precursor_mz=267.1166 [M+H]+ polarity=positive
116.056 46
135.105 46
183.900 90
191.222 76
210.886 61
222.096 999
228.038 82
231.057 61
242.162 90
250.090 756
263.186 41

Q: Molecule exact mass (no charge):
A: 266.1089
Q: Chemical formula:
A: C13H18N2O2S
Q: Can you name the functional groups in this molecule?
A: amide; thiophene
Q: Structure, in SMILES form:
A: CC(C)(C)c1ccc(C(=O)NC2(C(N)=O)CC2)s1
Q: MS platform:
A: Bruker timsTOF Pro 2
Q: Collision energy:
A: 20 eV
Q: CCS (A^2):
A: 239.0
